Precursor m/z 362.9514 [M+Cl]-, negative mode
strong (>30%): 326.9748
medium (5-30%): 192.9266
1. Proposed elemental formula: C10H9IN4O
2. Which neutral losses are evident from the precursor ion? ClH (hydrogen chloride) to 326.9748
3. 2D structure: O=C(NCc1ccccn1)c1[nH]ncc1I
4. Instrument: Orbitrap ID-X
5. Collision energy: NCE 20
